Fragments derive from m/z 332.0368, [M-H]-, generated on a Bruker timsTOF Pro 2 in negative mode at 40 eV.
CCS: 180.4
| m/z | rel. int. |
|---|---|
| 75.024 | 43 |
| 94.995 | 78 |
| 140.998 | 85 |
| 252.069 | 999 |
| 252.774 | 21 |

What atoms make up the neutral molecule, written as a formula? C13H16ClNO5S
Write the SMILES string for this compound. COCC(NS(=O)(=O)c1ccc(C(=O)O)c(Cl)c1)C1CC1
